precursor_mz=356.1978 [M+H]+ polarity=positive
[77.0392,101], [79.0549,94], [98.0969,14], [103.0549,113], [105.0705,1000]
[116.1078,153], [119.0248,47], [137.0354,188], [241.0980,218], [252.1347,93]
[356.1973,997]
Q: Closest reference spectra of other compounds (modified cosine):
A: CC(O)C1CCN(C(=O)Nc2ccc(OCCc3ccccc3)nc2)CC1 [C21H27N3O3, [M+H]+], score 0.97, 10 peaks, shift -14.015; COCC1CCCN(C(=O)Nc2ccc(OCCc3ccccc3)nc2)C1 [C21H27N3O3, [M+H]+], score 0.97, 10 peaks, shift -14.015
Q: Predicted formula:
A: C20H25N3O3
Q: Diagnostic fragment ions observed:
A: 77.0392 = phenyl
Q: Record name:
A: 3-(hydroxymethyl)-N-[6-(2-phenylethoxy)pyridin-3-yl]piperidine-1-carboxamide
Q: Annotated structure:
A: O=C(Nc1ccc(OCCc2ccccc2)nc1)N1CCCC(CO)C1
Q: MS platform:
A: Bruker timsTOF Pro 2
Q: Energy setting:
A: stepped 20/40/60 eV
Q: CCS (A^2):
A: 187.8
